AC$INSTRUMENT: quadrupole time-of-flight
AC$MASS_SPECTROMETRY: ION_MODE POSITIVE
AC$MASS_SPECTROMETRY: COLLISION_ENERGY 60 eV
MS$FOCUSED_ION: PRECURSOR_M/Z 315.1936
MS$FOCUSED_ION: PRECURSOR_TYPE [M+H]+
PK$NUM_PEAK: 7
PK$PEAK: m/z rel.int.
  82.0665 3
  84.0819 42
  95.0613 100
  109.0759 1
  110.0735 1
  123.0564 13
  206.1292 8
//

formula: C16H22N6O
smiles: Cn1ccc(CC(=O)N2CCCC2Cn2cc(C3CC3)nn2)n1
